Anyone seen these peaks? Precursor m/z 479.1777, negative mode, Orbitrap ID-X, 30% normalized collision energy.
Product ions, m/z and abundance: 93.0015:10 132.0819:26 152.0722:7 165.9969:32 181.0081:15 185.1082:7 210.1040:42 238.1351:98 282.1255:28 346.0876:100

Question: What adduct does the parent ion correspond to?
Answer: [M-H]-
Question: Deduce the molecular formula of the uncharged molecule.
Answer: C25H28N4O4S
Question: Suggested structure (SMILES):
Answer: CC(NC(=O)C1CCN(S(=O)(=O)c2ccc(C#N)cc2)CC1)C(=O)N1CCCc2ccccc21
Question: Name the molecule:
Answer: 1-(4-CYANOBENZENESULFONYL)-N-[1-OXO-1-(1,2,3,4-TETRAHYDROQUINOLIN-1-YL)PROPAN-2-YL]PIPERIDINE-4-CARBOXAMIDE
